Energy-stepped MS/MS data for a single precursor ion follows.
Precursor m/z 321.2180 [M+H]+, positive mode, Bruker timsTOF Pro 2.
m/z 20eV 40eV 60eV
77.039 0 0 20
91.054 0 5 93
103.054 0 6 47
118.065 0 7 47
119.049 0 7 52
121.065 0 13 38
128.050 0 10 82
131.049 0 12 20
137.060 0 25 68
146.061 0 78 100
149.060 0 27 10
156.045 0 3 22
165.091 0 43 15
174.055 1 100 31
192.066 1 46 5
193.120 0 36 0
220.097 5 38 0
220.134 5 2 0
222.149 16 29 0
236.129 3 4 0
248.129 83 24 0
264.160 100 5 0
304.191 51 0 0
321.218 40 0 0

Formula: C18H28N2O3
Smiles: CCOc1cc2c(cc1OCC)CN(C(=O)CC(C)(C)N)CC2
